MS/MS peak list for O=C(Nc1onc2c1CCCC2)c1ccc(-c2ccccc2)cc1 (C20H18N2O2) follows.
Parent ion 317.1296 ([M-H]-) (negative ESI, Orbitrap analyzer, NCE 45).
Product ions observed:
BEGIN PEAKS
(41.998;100)
(44.998;6)
(52.019;5)
(66.035;38)
(80.050;16)
(82.066;24)
(92.050;31)
(94.066;6)
(108.045;11)
(136.064;17)
(196.077;5)
(245.108;10)
(273.140;71)
(317.129;7)
END PEAKS
